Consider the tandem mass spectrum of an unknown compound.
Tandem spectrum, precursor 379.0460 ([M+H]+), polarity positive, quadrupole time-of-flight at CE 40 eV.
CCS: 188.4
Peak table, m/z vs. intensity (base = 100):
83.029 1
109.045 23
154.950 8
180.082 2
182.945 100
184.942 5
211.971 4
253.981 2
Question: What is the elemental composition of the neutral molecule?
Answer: C17H16BrFN2O2
Question: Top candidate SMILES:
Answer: C(=O)(NCCC(=O)NCc1ccc(F)cc1)c1ccc(Br)cc1
